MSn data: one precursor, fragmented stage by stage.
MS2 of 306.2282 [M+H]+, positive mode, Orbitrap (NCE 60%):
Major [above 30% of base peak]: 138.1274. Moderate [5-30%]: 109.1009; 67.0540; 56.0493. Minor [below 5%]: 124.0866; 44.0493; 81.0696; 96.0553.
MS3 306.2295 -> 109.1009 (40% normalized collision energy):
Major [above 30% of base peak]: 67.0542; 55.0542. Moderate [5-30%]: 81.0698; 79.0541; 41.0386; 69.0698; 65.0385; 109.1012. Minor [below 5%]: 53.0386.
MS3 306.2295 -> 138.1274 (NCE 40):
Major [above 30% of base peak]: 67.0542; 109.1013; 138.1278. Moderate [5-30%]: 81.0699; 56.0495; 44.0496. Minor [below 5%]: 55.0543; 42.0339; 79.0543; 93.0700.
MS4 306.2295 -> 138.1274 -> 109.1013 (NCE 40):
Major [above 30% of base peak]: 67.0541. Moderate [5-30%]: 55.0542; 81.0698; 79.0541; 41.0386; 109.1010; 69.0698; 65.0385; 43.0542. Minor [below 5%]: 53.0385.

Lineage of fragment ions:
C16H28N5O+ -(C8H15N5O)-> C8H13+
C16H28N5O+ -(C7H12N4O)-> C9H16N+ -(CH3N)-> C8H13+
FORMULA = C16H27N5O
SMILES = CCn1nc(C)c(CNC(=O)C2NCCC3CCCCC32)n1
